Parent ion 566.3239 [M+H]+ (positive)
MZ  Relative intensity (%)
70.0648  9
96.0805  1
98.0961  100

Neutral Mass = 565.3165
Formula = C33H39N7O2
Fragments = 98.0961 C6H12N+, 70.0648 C4H8N+
Rdbe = 18
Smiles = C=CC(=O)N1CCN(c2nc(OCC3CCCN3C)nc3c2CCN(c2cccc4cccc(C)c24)C3)CC1CC#N
Instrument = Orbitrap ID-X
Collision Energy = NCE 60%
